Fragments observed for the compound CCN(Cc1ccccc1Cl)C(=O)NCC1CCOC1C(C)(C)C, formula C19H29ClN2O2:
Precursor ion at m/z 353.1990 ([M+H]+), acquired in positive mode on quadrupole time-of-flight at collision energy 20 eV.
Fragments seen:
strong, above 30% of base peak: 125.016 [C7H6Cl+], 196.052 [C10H11ClNO+], 353.199 [C19H30ClN2O2+]
medium, 5-30%: 170.073 [C9H13ClN+], 213.079 [C10H14ClN2O+], 225.079 [C11H14ClN2O+]
weak, below 5%: 140.144 [C9H18N+]
Ion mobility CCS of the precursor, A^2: 182.4
